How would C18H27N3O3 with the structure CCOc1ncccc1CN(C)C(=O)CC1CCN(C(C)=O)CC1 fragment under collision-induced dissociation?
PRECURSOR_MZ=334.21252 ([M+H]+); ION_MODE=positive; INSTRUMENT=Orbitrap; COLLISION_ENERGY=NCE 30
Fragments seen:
strong (>30%): 136.07520
medium (5-30%): 108.04389 209.16461 224.12149
weak (<5%): 99.09129 110.05961 292.14410
